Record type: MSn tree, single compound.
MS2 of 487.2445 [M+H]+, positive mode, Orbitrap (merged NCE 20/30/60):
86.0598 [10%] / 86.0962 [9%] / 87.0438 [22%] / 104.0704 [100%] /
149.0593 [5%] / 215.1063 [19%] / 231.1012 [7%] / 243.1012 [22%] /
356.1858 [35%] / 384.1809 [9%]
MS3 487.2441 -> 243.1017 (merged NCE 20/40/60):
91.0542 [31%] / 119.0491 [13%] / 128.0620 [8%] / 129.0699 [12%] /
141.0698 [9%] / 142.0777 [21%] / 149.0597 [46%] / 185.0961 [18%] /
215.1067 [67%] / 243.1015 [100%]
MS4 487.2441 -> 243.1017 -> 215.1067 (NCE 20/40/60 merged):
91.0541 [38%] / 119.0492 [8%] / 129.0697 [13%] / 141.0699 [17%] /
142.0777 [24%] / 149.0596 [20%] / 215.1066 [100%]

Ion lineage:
C26H35N2O7+ -(C11H20N2O4)-> C15H15O3+ -(CO)-> C14H15O2+
Q: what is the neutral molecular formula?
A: C26H34N2O7
Q: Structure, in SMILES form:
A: Cc1c(OCC(=O)NC(CC(C)C)C(=O)NCCCC(=O)O)ccc2c3c(c(=O)oc12)CCCC3
Q: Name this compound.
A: EiM07-17383
